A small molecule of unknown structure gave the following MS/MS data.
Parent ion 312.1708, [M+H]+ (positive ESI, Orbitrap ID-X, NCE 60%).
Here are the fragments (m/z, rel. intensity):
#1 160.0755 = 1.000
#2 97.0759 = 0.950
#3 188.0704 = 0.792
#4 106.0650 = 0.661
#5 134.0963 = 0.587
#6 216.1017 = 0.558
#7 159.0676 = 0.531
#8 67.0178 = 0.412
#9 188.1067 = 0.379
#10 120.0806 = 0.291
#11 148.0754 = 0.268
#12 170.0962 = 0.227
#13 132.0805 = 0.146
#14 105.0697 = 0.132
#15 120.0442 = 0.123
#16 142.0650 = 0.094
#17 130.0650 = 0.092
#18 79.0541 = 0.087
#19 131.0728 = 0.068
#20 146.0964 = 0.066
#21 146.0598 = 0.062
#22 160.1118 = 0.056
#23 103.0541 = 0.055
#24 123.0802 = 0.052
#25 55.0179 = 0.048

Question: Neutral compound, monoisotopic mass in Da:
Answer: 311.1634
Question: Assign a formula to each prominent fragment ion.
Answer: 216.1017 C13H14NO2+, 188.0704 C11H10NO2+, 160.0755 C10H10NO+, 159.0676 C10H9NO+, 134.0963 C9H12N+, 106.0650 C7H8N+, 97.0759 C5H9N2+, 67.0178 C4H3O+
Question: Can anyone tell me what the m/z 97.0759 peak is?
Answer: C5H9N2+
Question: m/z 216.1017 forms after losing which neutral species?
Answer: C5H8N2
Question: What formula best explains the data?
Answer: C18H21N3O2
Question: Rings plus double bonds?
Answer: 10
Question: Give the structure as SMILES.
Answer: CCc1ccc(N2C(=O)CC(Cn3nc(C)cc3C)C2=O)cc1
